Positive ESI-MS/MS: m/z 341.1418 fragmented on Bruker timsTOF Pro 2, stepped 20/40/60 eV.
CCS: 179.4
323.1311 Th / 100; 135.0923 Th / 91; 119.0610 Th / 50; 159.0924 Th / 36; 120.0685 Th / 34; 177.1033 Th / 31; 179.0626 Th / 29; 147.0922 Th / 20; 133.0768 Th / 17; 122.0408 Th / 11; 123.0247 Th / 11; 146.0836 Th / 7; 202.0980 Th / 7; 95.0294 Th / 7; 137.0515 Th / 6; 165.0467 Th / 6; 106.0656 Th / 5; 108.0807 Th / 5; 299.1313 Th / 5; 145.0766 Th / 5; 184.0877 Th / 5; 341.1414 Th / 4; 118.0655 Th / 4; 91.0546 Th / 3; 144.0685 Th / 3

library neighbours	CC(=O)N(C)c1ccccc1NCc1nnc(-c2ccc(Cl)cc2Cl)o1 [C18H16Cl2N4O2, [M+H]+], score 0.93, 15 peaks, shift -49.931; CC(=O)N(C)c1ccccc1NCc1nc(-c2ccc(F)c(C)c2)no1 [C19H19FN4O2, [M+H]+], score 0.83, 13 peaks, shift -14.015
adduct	[M+H]+
formula	C18H17FN4O2
precursor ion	C18H18FN4O2+
neutral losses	H2O (water) to 323.1311
groups	amide; aniline nitrogen; benzene ring; aryl fluoride
smiles	CC(=O)N(C)c1ccccc1NCc1nnc(-c2ccc(F)cc2)o1
